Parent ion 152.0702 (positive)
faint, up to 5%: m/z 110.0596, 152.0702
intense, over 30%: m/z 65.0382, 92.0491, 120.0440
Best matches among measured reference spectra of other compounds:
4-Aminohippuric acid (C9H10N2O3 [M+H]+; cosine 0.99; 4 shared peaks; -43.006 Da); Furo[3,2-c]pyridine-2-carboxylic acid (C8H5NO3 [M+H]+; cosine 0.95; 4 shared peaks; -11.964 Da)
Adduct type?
[M+H]+
neutral_monoisotopic_mass:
151.0633
Formulas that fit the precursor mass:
C8H9NO2 (-2.7 ppm), C3H10ClN5 (+3.0 ppm)
Molecular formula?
C8H9NO2
Determine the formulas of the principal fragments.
120.0440 C7H6NO+; 92.0491 C6H6N+
Assign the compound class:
Benzene and substituted derivatives
In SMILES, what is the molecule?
COC(=O)c1ccccc1N
Name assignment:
Methyl anthranilate
Occurs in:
Brassica rapa
Instrument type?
Orbitrap ID-X
Which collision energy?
merged NCE 15/20/60
